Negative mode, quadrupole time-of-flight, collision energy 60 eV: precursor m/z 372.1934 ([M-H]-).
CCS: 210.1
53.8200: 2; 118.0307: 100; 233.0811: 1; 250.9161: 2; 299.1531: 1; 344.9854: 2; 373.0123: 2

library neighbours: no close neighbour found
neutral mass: 373.2002
candidate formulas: C20H27N3O4 (+1.4 ppm), C23H26F3N (-2.8 ppm), C11H26F3N9S (+6.1 ppm), C23H29ClFN (+9.2 ppm); 54 CHNOPSFCl formulas within 10 ppm
formula: C20H27N3O4
rdbe: 9
smiles: COc1ccc(C(N)=O)cc1NC(=O)C1CCCN1C(=O)C1CCCCC1
name: N-(5-carbamoyl-2-methoxyphenyl)-1-cyclohexanecarbonylpyrrolidine-2-carboxamide
